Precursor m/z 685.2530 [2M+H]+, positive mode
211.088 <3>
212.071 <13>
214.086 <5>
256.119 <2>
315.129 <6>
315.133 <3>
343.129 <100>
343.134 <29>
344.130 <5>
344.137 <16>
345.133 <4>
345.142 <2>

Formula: C18H18N2O5. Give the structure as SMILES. N1(C(=O)c2cncc(-c3ccc(OC)cc3)c2)CCOC(C(=O)O)C1. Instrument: Bruker timsTOF Pro 2. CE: 60 eV. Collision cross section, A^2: 262.9.
